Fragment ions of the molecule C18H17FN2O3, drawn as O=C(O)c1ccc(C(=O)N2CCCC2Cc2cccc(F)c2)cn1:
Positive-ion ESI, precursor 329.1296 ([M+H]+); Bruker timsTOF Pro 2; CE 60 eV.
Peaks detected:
Dominant [>30%]:
109.0457 159.0614 185.0648 188.0878 206.0989
Intermediate [5-30%]:
77.0268 105.0218 133.0459 135.0614 139.0550 146.0538 146.0848 166.0659 171.0511 178.1036 184.0572
